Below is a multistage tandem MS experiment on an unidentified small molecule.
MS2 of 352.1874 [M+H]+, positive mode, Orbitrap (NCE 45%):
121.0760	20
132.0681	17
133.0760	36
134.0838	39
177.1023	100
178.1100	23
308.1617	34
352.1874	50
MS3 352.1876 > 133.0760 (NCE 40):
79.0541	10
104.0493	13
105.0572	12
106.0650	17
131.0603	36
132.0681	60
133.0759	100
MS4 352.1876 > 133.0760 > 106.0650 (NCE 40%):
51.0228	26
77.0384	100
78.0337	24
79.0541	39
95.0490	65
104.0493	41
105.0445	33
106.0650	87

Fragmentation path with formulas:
C18H22N7O+ -(C10H13N5O)-> C8H9N2+ -(CHN)-> C7H8N+
FORMULA: C18H21N7O
SMILES: c1nn(-c2cc(NCc3ccnc(N4CCOCC4)c3)ncn2)cc1C
NAME: 6-(4-methyl-1H-pyrazol-1-yl)-N-{[2-(morpholin-4-yl)pyridin-4-yl]methyl}pyrimidin-4-amine
